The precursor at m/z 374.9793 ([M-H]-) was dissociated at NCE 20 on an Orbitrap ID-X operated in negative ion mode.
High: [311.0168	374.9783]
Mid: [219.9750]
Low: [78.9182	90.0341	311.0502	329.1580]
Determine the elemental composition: C16H13BrN2O2S
Parent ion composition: C16H12BrN2O2S-
RDB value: 11
Candidate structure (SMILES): c1ccc2c(S(=O)(=O)Nc3cccc(C)n3)ccc(Br)c2c1
